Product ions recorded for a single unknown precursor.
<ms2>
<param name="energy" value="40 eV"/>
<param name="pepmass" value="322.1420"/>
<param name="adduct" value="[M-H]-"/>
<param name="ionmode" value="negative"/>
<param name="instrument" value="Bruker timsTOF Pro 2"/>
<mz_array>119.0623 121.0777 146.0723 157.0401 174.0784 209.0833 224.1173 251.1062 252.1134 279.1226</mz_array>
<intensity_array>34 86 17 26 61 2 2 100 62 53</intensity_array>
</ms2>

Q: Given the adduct [M-H]-, what is the neutral mass? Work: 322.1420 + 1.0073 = 323.1493 Da.
Of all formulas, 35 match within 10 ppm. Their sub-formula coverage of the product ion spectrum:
C16H17N7O -0.6 ppm, 100%
C13H26NO6P -1.5 ppm, 94%
C14H26ClNO5 -2.1 ppm, 94%
C13H18FN7O2 -4.1 ppm, 99%
C14H22N5O2P -5.7 ppm, 99%
Result: C16H17N7O (-0.6 ppm, RDBE 12). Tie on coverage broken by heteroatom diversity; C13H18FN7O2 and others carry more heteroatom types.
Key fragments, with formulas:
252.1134 C15H14N3O-, loss of CH2N4
174.0784 C8H8N5-, loss of C8H8N2O
146.0723 C8H8N3-, loss of C8H8N4O
121.0777 C7H9N2-, loss of C9H7N5O
119.0623 C7H7N2-, loss of C9H9N5O
Name: N-{4-[(1H-1,2,3,4-tetrazol-5-yl)methyl]phenyl}-4,5,6,7-tetrahydro-2H-indazole-3-carboxamide; Formula: C16H17N7O; SMILES: O=C(Nc1ccc(Cc2nnn[nH]2)cc1)c1[nH]nc2c1CCCC2
